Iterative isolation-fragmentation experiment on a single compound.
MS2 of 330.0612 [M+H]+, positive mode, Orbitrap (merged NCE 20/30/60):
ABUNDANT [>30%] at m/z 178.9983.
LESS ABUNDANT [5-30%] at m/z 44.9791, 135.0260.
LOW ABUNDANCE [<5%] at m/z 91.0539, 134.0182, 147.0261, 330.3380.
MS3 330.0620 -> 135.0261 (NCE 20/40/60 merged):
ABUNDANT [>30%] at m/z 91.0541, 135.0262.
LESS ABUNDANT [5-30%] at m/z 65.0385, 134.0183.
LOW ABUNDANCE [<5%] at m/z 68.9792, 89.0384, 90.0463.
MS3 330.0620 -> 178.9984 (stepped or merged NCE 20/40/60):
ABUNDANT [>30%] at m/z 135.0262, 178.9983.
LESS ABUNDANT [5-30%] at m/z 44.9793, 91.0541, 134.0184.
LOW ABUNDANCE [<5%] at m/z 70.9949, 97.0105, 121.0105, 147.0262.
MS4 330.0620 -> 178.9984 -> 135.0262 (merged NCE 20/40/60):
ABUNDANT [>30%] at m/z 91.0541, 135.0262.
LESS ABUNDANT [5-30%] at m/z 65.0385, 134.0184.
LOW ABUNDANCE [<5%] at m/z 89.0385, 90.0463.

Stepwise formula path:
C17H16NO2S2+ -(C8H9NO2)-> C9H7S2+ -(CS)-> C8H7S+
formula: C17H15NO2S2
smiles: COc1ccc(C(=O)NC(c2ccsc2)c2cccs2)cc1
